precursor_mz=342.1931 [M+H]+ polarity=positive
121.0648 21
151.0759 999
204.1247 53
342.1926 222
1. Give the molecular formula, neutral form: C18H23N5O2
2. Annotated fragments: 204.1247 C10H14N5+; 151.0759 C9H11O2+
3. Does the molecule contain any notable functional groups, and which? methoxy; benzene ring; pyrazole; pyrimidine
4. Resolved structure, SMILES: CCN(Cc1ccc(OC)cc1OC)c1nc(C)nc2c1cnn2C
5. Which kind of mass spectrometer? Bruker timsTOF Pro 2
6. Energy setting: 20 eV
7. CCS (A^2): 179.1
